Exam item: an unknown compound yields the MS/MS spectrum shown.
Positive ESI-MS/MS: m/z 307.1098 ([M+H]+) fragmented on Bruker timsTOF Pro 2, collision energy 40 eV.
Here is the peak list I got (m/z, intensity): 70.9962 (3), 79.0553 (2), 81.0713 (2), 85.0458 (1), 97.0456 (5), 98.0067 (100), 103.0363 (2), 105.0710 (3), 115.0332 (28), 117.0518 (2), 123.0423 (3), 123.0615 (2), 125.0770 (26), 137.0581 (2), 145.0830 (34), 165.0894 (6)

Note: [M+H]+ assumed; M = 307.1098 - 1.0073 = 306.1025 Da.
52 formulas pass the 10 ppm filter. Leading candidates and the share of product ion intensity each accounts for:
C8H15FN8O2S +0.8 ppm, 79%
C9H19N6O2PS -0.8 ppm, 65%
C13H20F2N2S2 -3.5 ppm, 90%
C13H17F3N2OS +3.8 ppm, 96%
m/z 165.0894: C8H12F3+ (C13H17F3N2OS); unassigned (C13H20F2N2S2).
C13H17F3N2OS (+3.8 ppm, RDBE 5) gives the best fit to the product ions.
Which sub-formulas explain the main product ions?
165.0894 C8H12F3+, loss of C5H6N2OS
145.0830 C8H11F2+, loss of C5H7FN2OS
Fragment-to-structure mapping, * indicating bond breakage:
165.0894 *CC1CCC(C(F)(F)F)CC1
Annotation: O=C(CC1CCC(C(F)(F)F)CC1)NCc1cscn1, C13H17F3N2OS
